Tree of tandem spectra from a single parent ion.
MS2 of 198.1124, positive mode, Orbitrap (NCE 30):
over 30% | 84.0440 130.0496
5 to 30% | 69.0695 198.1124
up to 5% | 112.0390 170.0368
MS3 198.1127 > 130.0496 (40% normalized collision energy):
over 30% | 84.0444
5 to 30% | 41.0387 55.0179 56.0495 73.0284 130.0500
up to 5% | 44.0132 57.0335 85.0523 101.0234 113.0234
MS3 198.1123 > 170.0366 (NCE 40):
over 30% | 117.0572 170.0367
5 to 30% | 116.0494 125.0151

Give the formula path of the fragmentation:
C10H16NO3+ -(C5H8)-> C5H8NO3+
Question: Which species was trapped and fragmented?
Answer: [M+H]+
Question: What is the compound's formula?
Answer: C10H15NO3
Question: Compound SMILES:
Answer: O=C(O)C1CC(=O)N(C2CCCC2)C1
